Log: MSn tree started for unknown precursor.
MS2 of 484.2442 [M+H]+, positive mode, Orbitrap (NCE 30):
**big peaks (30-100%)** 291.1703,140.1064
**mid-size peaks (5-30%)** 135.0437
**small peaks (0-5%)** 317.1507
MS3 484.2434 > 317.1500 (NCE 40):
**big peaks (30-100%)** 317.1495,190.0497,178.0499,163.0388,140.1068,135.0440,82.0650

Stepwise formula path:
C26H34N3O6+ -(C9H13NO2)-> C17H21N2O4+
Elemental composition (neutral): C26H33N3O6
What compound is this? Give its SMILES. CCOC(=O)c1c(C)[nH]c(C(=O)N2CCC(C(C)C(=O)NCc3ccc4c(c3)OCO4)CC2)c1C
